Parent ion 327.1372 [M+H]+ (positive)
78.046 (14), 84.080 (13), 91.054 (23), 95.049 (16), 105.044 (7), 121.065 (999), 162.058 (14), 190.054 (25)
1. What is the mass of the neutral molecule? 326.1300
2. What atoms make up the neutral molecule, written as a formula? C15H22N2O4S
3. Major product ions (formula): 121.065 C8H9O+
4. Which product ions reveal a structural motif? 121.065 = methoxybenzyl; 91.054 = benzyl/tropylium
5. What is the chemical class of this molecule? Organoheterocyclic compounds / Piperidines
6. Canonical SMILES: COc1ccc(CNC(=O)C2CCN(S(C)(=O)=O)CC2)cc1
7. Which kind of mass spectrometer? Orbitrap ID-X
8. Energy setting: stepped or merged NCE 20/30/60
